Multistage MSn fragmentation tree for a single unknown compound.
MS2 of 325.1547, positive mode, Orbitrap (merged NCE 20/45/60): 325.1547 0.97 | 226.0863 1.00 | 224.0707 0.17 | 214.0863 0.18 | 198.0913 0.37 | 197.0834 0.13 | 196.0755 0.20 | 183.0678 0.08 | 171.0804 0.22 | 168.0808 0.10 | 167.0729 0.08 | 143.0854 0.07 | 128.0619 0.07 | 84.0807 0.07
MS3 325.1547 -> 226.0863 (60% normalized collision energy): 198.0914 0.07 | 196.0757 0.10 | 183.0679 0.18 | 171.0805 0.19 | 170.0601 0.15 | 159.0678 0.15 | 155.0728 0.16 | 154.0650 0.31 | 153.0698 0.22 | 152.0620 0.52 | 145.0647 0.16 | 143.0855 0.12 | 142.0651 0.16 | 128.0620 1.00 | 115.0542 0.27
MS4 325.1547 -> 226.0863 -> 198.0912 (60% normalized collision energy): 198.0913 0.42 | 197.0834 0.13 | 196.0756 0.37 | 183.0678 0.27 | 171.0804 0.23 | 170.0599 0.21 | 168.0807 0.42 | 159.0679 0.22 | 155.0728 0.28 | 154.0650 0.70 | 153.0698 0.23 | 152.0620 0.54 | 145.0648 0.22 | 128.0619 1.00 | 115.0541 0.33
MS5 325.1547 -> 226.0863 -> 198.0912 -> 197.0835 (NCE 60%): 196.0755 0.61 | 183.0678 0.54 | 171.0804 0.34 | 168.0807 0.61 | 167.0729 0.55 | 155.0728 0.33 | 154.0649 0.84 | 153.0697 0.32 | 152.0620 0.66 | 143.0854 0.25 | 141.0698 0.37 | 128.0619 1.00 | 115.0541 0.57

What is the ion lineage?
C19H21N2O3+ -(C5H9NO)-> C14H12NO2+ -(CO)-> C13H12NO+ -(H)-> C13H11NO+
1. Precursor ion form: [M+H]+
2. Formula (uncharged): C19H20N2O3
3. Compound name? [(2R)-1-[5-(2,3-dihydro-1-benzofuran-5-yl)pyridine-3-carbonyl]pyrrolidin-2-yl]methanol
4. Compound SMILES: O=C(c1cncc(-c2ccc3c(c2)CCO3)c1)N1CCCC1CO
